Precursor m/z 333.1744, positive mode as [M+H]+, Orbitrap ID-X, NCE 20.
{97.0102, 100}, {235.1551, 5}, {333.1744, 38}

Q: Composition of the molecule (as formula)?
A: C17H24N4OS
Q: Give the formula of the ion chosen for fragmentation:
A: C17H25N4OS+
Q: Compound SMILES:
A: Cc1cc(C(=O)NCC2CCN(Cc3cccs3)CC2)n(C)n1
